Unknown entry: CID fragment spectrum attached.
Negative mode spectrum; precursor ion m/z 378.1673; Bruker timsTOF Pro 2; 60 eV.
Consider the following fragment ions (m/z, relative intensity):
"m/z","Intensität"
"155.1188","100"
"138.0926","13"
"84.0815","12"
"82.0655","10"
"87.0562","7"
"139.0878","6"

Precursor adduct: [M+HCOO]-
What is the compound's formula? C17H23N3O4
Best-matching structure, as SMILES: CC(NC(=O)NCc1ccc2c(c1)OCO2)C(=O)NC1CCCC1
